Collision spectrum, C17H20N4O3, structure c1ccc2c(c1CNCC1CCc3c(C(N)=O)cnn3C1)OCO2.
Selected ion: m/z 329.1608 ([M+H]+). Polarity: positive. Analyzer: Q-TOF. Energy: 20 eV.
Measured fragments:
# large
329.1621 [C17H21N4O3+] 135.0448 [C8H7O2+]
# medium
312.1354 [C17H18N3O3+] 286.1559 [C16H20N3O2+] 178.0985 [C9H12N3O+]
CCS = 169.1
